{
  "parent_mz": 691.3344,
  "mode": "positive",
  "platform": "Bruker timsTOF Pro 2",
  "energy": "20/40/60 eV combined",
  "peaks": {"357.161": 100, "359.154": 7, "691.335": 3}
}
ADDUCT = [2M+Na]+
FORMULA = C18H26N2O2S
